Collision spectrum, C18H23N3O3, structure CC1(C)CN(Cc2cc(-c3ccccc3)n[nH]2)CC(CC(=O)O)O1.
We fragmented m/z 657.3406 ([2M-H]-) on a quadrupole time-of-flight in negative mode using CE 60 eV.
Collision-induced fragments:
picco 172.098 int. 1.00
picco 226.135 int. 0.59
picco 284.176 int. 0.51
picco 156.070 int. 0.38
picco 328.166 int. 0.16
picco 173.072 int. 0.03
picco 266.166 int. 0.02
Collision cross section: 251.1
